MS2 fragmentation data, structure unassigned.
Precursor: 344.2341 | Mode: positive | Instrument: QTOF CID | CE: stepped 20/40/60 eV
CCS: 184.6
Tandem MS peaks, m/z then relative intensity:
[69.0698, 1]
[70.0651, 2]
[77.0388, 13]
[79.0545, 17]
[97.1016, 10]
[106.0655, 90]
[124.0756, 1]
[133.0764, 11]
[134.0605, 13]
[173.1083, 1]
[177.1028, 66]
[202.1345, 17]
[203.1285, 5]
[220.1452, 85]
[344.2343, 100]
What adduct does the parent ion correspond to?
[M+H]+
So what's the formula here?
C20H29N3O2
What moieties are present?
amide; pyridine; piperazine
SMILES:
Cc1ccc(C(=O)N2CCN(C(=O)CC3CCCCC3)CC2)nc1C
